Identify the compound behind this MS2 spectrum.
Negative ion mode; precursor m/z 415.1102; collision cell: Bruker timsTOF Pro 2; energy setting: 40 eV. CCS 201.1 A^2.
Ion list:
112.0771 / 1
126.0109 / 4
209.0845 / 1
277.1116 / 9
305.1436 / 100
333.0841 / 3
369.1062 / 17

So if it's [M+HCOO]-, the molecule itself is 415.1102 - 44.9982 = 370.1120 Da.
Taking C17H23ClN2O3S from the 126 candidates at 10 ppm (+0.6 ppm error, RDBE 7).
Fragment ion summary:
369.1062 C17H22ClN2O3S-, loss of formic acid from the adduct (CH2O2)
305.1436 C17H22ClN2O-, loss of CH2O4S
126.0109 C6H5ClN-, loss of C12H19NO5S
In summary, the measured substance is O=C(NC1CCCN(c2ccccc2Cl)C1)C1CCS(=O)(=O)CC1, of composition C17H23ClN2O3S.
Without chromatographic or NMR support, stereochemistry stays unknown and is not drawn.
